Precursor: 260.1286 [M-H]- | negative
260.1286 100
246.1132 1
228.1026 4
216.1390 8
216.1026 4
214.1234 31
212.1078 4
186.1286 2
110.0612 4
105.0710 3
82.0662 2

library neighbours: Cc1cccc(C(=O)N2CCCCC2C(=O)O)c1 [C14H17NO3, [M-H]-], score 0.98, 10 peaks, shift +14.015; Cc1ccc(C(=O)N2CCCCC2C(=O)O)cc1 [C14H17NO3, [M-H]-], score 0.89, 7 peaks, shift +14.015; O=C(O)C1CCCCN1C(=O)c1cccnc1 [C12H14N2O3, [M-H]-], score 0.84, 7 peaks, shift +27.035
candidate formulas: C13H21F2NS (-1.5 ppm), C15H19NO3 (-2.4 ppm), C10H19F4NO2 (+2.6 ppm); 7 CHNOPSFCl formulas within 5 ppm
formula: C15H19NO3
neutral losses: CO2 (carbon dioxide) to 216.1390; CH2O2 (formic acid (or H2O + CO)) to 214.1234
smiles: Cc1cc(C)cc(C(=O)N2CCCCC2C(=O)O)c1
name: 1-(3,5-DIMETHYLBENZOYL)PIPERIDINE-2-CARBOXYLIC ACID
instrument: Orbitrap ID-X
collision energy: 20% (normalized)
